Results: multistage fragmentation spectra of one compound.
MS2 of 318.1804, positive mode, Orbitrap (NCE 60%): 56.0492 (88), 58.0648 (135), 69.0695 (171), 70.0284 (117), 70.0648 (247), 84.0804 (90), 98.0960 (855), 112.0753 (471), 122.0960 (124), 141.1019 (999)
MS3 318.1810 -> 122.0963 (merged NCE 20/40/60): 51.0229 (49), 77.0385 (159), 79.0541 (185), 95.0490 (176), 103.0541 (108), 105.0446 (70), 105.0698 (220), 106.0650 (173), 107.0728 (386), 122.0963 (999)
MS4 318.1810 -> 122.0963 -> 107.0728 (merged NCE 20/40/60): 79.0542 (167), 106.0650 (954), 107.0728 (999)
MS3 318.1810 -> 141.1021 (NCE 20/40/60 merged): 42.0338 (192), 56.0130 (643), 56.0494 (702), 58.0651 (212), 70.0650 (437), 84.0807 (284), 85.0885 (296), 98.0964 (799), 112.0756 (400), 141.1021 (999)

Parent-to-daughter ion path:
C17H24N3O3+ -(C9H12N2O3)-> C8H12N+ -(CH3)-> C7H9N+
C17H24N3O3+ -(C10H11NO2)-> C7H13N2O+
The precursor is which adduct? [M+H]+. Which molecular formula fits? C17H23N3O3. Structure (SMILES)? CCC1(CC)NC(=O)N(CC(=O)Nc2cc(C)cc(C)c2)C1=O. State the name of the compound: 2-(4,4-diethyl-2,5-dioxoimidazolidin-1-yl)-N-(3,5-dimethylphenyl)acetamide.
